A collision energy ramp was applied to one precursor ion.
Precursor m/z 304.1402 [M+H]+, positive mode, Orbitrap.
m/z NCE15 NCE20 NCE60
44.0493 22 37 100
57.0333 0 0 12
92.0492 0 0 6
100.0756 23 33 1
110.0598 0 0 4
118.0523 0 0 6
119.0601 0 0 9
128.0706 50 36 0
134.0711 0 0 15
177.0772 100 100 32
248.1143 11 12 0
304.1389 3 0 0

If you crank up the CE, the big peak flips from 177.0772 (C8H9N4O+) to 44.0493 (C2H6N+).
Q: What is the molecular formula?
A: C14H17N5O3
Q: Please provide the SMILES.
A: O=C(Nc1cccc(-c2n[nH]c(=O)[nH]2)c1)C(C)NC(=O)CC
Q: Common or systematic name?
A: N-[3-(5-oxo-4,5-dihydro-1H-1,2,4-triazol-3-yl)phenyl]-2-propanamidopropanamide
